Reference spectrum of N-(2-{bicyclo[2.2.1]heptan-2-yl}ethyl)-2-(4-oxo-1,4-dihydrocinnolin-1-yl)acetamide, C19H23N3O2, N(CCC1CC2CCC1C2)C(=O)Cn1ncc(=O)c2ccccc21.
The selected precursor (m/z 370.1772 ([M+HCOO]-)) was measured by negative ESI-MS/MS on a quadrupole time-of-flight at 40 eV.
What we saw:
strong (>30%): 129.0458 [C8H5N2-] 131.0615 [C8H7N2-] 159.0566 [C9H7N2O-]
medium (5-30%): 102.0349 132.0455 145.0408 [C8H5N2O-] 157.0407 [C9H5N2O-] 324.1723 [C19H22N3O2-]
weak (<5%): 104.0505
CCS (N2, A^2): 188.8
